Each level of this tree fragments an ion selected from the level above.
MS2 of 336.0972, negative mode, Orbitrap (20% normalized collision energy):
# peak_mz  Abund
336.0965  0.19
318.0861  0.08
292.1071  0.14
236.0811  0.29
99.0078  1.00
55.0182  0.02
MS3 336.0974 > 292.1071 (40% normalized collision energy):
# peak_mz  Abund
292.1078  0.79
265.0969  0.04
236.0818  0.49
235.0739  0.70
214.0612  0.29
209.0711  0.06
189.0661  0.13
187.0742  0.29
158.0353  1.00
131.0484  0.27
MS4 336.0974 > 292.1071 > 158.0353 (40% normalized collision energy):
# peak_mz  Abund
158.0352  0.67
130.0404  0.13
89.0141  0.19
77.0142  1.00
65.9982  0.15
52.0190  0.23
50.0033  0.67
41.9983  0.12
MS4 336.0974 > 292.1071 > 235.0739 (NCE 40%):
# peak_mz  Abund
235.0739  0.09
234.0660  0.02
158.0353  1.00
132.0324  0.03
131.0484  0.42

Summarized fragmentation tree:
C18H14N3O4- -(CO2)-> C17H14N3O2- -(C9H10O)-> C8H4N3O-
C18H14N3O4- -(CO2)-> C17H14N3O2- -(C3H5O)-> C14H9N3O-
1. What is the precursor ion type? [M-H]-
2. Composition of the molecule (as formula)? C18H15N3O4
3. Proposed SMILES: O=C(O)CCC(=O)Nc1ccc2c(cnn2C(=O)c2ccccc2)c1
